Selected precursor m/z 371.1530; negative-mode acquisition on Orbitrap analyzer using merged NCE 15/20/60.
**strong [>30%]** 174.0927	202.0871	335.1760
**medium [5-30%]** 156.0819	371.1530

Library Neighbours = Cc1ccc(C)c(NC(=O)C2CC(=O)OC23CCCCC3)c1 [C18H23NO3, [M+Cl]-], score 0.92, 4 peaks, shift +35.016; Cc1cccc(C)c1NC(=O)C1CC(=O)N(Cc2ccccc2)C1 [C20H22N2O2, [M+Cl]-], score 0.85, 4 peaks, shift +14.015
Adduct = [M+Cl]-
Candidate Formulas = C21H24N2O2 (-0.5 ppm), C16H25ClN6 (+2.0 ppm), C16H27F3N2S (-3.3 ppm), C16H24F4N2O (+3.3 ppm), C18H25FN2O3 (-3.9 ppm); 15 CHNOPSFCl formulas within 5 ppm
Formula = C21H24N2O2
Fragments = 335.1760 C21H23N2O2-; 202.0871 C12H12NO2-; 174.0927 C11H12NO-; 156.0819 C11H10N-
Smiles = Cc1ccc(NC(=O)C2CC(=O)N(c3ccc(C)cc3C)C2)c(C)c1
